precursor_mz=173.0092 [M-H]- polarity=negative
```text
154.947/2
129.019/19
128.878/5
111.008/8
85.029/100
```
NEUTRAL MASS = 174.0164
FORMULA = C6H6O6
FRAGMENTS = 129.019 C5H5O4-; 111.008 C5H3O3-; 85.029 C4H5O2-
RDBE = 4
CLASS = Organic acids and derivatives > Carboxylic acids and derivatives > Tricarboxylic acids and derivatives
NP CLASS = Fatty acids / Fatty Acids and Conjugates / Dicarboxylic acids
SMILES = C(C(=O)O)C(=CC(=O)O)C(=O)O
REPORTED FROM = Oryza sativa, Homo sapiens, Aconitum japonicum and others
INSTRUMENT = Orbitrap ID-X
COLLISION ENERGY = NCE 20
